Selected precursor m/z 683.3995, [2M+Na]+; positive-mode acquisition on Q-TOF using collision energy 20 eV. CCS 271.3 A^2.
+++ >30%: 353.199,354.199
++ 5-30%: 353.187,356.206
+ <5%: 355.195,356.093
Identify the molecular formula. C18H26N4O2. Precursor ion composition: C36H52N8NaO4+.
